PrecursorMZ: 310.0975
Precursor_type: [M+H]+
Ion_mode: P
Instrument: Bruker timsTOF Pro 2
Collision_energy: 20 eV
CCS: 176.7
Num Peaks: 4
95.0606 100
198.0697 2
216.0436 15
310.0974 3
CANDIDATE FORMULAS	C7H18F3N5OS2 (-0.9 ppm), C13H21Cl2NO3 (+1.2 ppm), C12H15N5O3S (+2.1 ppm), C11H17ClF5NO (-5.4 ppm); 50 CHNOPSFCl formulas within 10 ppm
FORMULA	C12H15N5O3S
PRECURSOR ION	C12H16N5O3S+
FRAGMENTS	216.0436 C7H10N3O3S+; 95.0606 C5H7N2+
GROUPS	amide; sulfonamide; pyridine; pyrazole
SMILES	CNS(=O)(=O)c1ccc(C(=O)NC(C)c2cc[nH]n2)cn1
